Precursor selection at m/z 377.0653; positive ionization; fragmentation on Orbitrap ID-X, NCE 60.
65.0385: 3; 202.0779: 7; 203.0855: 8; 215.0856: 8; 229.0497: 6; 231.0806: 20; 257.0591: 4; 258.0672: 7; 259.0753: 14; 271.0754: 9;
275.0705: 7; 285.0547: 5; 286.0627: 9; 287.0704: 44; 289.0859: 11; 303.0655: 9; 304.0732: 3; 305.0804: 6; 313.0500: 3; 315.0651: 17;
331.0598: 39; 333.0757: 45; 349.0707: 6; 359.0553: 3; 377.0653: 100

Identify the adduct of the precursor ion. [M+H]+. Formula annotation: C21H12O7. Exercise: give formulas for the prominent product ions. 333.0757 C20H13O5+; 331.0598 C20H11O5+; 315.0651 C20H11O4+; 289.0859 C19H13O3+; 287.0704 C19H11O3+; 286.0627 C19H10O3+; 271.0754 C19H11O2+; 259.0753 C18H11O2+. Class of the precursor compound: Organoheterocyclic compounds > Benzopyrans > 1-benzopyrans. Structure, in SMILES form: O=C(O)c1ccc2c(c1)C1(OC2=O)c2ccc(O)cc2Oc2cc(O)ccc21. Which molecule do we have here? 6-Carboxyfluorescein.
